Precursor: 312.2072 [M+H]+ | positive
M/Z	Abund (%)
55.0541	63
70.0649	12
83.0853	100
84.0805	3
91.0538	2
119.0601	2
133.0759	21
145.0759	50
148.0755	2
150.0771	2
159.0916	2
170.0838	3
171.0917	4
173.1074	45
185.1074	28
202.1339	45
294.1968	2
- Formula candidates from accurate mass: C11H27ClFN7 (-0.4 ppm), C19H25N3O (+0.5 ppm), C9H23F2N9O (+1.8 ppm), C11H29N5O3S (+2.6 ppm), C16H26FN3O2 (-3.2 ppm); 7 CHNOPSFCl formulas within 5 ppm
- Neutral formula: C19H25N3O
- Indicative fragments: 84.0805 = tetrahydropyridinium (piperidine type)
- Enter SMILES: O=C(C1CCCCC1)N1CCCC(c2nc3ccccc3[nH]2)C1
- Instrument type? Orbitrap ID-X
- Energy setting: NCE 60
